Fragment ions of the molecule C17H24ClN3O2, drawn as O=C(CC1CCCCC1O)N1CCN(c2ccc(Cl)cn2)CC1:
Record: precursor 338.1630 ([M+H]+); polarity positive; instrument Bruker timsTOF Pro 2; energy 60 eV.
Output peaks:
- >30%: 155.0375 [C7H8ClN2+]
- 5-30%: 77.0397 [C6H5+] / 79.0555 [C6H7+] / 81.0709 [C6H9+] / 95.0865 [C7H11+] / 111.9956 [C5H3ClN+] / 119.0610 [C7H7N2+] / 128.0267 / 153.0220 [C7H6ClN2+] / 181.0527 [C9H10ClN2+] / 182.0501
- <5%: 93.0707 [C7H9+] / 129.0216 [C5H6ClN2+] / 138.0109 [C7H5ClN+]
Ion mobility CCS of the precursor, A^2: 184.1
